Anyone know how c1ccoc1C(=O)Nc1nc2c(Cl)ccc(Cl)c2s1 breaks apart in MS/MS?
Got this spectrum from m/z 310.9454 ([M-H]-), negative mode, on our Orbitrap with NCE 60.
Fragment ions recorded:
dominant (above 30% of base peak): 216.940; 67.018; 57.975
intermediate (5-30%): 217.924; 215.932; 201.929; 92.998; 49.008; 41.998; 41.003
minor (below 5%): 310.946; 241.925; 240.940; 189.929; 180.963
